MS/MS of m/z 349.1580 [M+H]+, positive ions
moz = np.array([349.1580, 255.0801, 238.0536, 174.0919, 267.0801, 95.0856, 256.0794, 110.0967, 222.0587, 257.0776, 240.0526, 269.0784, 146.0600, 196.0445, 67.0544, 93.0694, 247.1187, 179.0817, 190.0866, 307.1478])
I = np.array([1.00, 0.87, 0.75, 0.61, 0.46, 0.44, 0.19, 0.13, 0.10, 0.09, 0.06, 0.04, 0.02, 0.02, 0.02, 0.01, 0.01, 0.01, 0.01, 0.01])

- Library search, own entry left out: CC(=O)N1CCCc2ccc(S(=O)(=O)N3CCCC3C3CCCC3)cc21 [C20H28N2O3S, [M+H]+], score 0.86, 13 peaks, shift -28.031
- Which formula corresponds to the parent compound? C18H24N2O3S
- Molecular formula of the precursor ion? C18H25N2O3S+
- MS2 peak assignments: 267.0801 C12H15N2O3S+, 256.0794 C15H14NOS+, 255.0801 C11H15N2O3S+, 238.0536 C11H12NO3S+, 222.0587 C11H12NO2S+, 174.0919 C11H12NO+, 110.0967 C7H12N+, 95.0856 C7H11+
- Propose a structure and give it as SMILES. CC(=O)N1CCCc2ccc(S(=O)(=O)NCC3CC=CCC3)cc21
- Which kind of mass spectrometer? Bruker timsTOF Pro 2
- Which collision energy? 20 eV
- Collision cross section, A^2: 190.4
